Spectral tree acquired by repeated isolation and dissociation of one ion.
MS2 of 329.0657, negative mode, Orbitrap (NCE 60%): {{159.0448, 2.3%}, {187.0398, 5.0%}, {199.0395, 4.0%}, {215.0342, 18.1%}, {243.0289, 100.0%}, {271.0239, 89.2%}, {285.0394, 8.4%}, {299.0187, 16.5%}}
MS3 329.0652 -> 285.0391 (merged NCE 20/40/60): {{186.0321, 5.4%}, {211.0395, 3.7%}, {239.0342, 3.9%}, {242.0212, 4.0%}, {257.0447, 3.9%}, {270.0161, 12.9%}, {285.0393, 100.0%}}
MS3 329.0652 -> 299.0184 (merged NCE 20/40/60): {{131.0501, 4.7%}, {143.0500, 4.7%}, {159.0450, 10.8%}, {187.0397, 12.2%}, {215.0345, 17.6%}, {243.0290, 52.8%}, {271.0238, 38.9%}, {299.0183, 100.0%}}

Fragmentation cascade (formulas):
C17H13O7- -(C2H4O)-> C15H9O6-
C17H13O7- -(C2H6)-> C15H7O7-
{"adduct": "[M-H]-", "formula": "C17H14O7", "smiles": "COc1c(O)cc2c(c1O)C(=O)c1c(cc(C)c(O)c1OC)C2=O", "name": "Aurantio-obtusin"}
